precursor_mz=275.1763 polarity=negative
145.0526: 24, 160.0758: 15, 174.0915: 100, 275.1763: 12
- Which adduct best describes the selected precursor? [M-H]-
- What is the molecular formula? C16H24N2O2
- What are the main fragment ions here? 174.0915 C11H12NO-, 160.0758 C10H10NO-, 145.0526 C9H7NO-
- Chemical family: Organoheterocyclic compounds / Indoles and derivatives
- Known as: Molindone
- Can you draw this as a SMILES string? CCc1c(C)[nH]c2c1C(=O)C(CN1CCOCC1)CC2
- MS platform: Orbitrap ID-X
- Which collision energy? NCE 60
